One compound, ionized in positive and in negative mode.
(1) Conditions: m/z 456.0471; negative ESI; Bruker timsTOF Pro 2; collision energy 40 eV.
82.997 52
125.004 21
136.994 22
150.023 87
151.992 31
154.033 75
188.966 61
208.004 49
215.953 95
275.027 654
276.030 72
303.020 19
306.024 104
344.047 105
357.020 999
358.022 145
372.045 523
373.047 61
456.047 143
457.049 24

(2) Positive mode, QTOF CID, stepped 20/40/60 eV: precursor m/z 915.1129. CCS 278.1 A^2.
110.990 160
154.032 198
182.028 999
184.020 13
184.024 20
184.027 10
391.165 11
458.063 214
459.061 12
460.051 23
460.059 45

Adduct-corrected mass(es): 457.0544 from 456.0471 as [M-H]-; 457.0528 from 915.1129 as [2M+H]+.
{"formula": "C18H20ClN3O5S2", "fragments": "from the [M-H]- precursor, 357.020 C13H12ClN3O5S-, 344.047 C13H15ClN3O4S-, 215.953 C7H3ClNO3S-, 154.033 C7H8NOS-, 150.023 C4H8NO3S-", "smiles": "C(=O)(c1cccs1)N(C)CC(=O)Nc1ccc(Cl)c(S(=O)(=O)N2CCOCC2)c1", "name": "N-[4-chloro-3-(morpholine-4-sulfonyl)phenyl]-2-[N-methyl-1-(thiophen-2-yl)formamido]acetamide"}
